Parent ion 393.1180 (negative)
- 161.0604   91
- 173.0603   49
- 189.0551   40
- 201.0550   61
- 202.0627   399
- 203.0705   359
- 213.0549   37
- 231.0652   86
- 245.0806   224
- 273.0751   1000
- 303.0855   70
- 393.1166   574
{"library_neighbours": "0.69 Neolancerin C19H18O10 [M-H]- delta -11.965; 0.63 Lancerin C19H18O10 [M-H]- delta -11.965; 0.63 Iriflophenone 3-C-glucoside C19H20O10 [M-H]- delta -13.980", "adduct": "[M-H]-", "candidate_formulas": "C16H19F5N4S (+0.6 ppm), C12H19FN6O8 (+1.1 ppm), C19H22O9 (-2.8 ppm), C15H18N6O7 (+4.0 ppm), C11H23FN2O12 (+4.5 ppm); 83 CHNOPSFCl formulas within 5 ppm", "formula": "C19H22O9", "groups": "ketone, phenol, alcohol, benzene ring", "name": "Aloeresin B", "smiles": "C1(O)C(CO)OC(c2c(O)cc(C)c3c(=O)cc(CC(C)=O)oc23)C(O)C1O", "instrument": "Orbitrap ID-X", "collision_energy": "stepped or merged NCE 20/30/60"}
